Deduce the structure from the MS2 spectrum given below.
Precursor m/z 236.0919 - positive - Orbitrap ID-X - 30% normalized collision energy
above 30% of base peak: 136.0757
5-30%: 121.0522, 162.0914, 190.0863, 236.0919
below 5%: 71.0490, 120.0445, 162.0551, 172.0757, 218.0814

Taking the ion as [M+H]+, the neutral mass is 236.0919 - 1.0073 = 235.0846 Da.
5 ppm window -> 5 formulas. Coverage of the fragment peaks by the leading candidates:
C12H13NO4 +0.7 ppm, 100%
C10H15F2NOS +1.6 ppm, 74%
C9H14FNO5 -4.2 ppm, 1%
C7H14ClN5O2 +4.3 ppm, 1%
C13H9N5 -5.0 ppm, 0%
In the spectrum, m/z 190.0863 is attributed to C11H12NO2+ from C12H13NO4, which C10H15F2NOS cannot reproduce.
Formula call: C12H13NO4 | +0.7 ppm | RDBE 7
Main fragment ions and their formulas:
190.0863 C11H12NO2+, loss of formic acid (or H2O + CO) (CH2O2)
162.0914 C10H12NO+, loss of C2H2O3
136.0757 C8H10NO+, loss of C4H4O3
121.0522 C7H7NO+, loss of C5H7O3
Cleaved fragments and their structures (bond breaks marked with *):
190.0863 *C1CC(=O)N(c2ccccc2OC)C1
136.0757 *CN(*)c1ccccc1OC
121.0522 *N(*)c1ccccc1OC
Our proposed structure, COc1ccccc1N1CC(C(=O)O)CC1=O, matches the formula C12H13NO4.
